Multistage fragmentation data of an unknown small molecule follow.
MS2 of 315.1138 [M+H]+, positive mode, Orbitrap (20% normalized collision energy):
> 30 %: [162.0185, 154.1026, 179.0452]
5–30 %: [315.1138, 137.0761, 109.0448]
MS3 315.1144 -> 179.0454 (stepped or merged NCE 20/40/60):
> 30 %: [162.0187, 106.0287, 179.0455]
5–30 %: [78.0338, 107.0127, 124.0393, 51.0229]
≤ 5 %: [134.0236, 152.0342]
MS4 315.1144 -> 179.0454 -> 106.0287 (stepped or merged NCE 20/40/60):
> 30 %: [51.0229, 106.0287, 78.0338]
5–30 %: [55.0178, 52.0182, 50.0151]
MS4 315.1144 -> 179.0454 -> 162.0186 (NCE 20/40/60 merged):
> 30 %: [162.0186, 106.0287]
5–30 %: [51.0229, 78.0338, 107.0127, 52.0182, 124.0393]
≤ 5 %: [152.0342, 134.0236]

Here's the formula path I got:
C17H16FN2O3+ -(C9H9F)-> C8H7N2O3+ -(C2H3NO2)-> C6H4NO+
C17H16FN2O3+ -(C9H9F)-> C8H7N2O3+ -(H3N)-> C8H4NO3+
Q: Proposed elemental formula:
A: C17H15FN2O3
Q: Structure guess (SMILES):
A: CC(CNC(=O)c1cccc2[nH]c(=O)oc12)c1cccc(F)c1
